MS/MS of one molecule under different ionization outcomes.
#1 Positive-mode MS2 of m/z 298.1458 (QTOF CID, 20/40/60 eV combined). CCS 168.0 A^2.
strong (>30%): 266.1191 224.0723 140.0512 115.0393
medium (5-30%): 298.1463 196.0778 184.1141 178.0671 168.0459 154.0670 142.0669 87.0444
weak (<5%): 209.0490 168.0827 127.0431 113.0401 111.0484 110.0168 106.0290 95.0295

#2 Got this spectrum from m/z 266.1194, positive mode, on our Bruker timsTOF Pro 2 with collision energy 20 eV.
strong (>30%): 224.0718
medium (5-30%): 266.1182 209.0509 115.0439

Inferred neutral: 297.1385 from 298.1458 as [M+H]+; 297.1383 from 266.1194 as [M+H-CH3OH]+
{"formula": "C15H20FNO4", "fragments": "from the [M+H-CH3OH]+ precursor, 224.0718 C11H11FNO3+", "smiles": "COC(=O)CCC(=O)N(c1ccc(OC)c(F)c1)C(C)C", "name": "methyl 3-[(3-fluoro-4-methoxyphenyl)(propan-2-yl)carbamoyl]propanoate"}
